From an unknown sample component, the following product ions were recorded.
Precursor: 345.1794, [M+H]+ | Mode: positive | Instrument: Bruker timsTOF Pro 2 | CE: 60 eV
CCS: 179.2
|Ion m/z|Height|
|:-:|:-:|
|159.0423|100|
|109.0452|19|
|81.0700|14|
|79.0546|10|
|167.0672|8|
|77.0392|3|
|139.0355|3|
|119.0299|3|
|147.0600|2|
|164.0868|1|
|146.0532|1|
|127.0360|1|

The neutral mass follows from [M+H]+ as 345.1794 - 1.0073 = 344.1721 Da.
Of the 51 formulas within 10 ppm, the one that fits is C17H23F3N2O2 (+2.8 ppm, RDBE 6).
Assigned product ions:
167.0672 C10H9F2+, loss of C7H15FN2O2
159.0423 C8H6F3+, loss of C9H18N2O2
109.0452 C7H6F+, loss of C10H18F2N2O2
81.0700 C6H9+, loss of C11H15F3N2O2
79.0546 C6H7+, loss of C11H17F3N2O2
Fragment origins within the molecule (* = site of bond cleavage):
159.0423 *Cc1ccc(C(F)(F)F)cc1
81.0700 *C1CCC(*)CC1
Result: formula C17H23F3N2O2, SMILES CC(Cc1ccc(C(F)(F)F)cc1)NC(=O)NC1CCC(O)CC1
